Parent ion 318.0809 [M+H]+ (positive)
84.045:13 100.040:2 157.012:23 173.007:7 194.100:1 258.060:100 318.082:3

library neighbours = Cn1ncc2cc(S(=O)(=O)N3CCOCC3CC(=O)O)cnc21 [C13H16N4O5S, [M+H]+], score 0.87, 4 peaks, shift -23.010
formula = C13H16FNO5S
smiles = O=S(=O)(c1ccc(C)cc1F)N1CCOC(C(=O)OC)C1
instrument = Bruker timsTOF Pro 2
collision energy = 20 eV
ccs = 161.6
